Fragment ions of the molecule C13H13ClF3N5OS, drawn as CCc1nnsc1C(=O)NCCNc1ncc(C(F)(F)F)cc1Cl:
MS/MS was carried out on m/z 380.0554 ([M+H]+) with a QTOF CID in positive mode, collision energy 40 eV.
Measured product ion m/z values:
84.9746	4
85.0113	4
113.0061	17
156.0489	5
196.0142	6
223.0252	100
266.0311	4
CCS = 184.5
